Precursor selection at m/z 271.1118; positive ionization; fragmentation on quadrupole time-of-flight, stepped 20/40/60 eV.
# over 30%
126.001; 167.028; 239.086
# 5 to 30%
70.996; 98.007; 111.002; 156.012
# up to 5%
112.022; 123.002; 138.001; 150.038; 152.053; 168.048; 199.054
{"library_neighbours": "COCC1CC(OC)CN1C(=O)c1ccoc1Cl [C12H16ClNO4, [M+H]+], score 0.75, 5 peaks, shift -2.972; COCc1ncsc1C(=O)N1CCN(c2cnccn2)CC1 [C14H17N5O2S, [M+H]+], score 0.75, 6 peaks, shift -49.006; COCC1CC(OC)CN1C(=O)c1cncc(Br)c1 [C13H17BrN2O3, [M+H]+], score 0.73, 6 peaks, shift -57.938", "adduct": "[M+H]+", "neutral_mass": "270.1038", "formula": "C12H18N2O3S", "fragments": "239.086 C11H15N2O2S+; 167.028 C7H7N2OS+; 126.001 C5H4NOS+; 111.002 C4H3N2S+; 98.007 C4H4NS+", "smiles": "COCc1ncsc1C(=O)N1CCOCC1(C)C"}
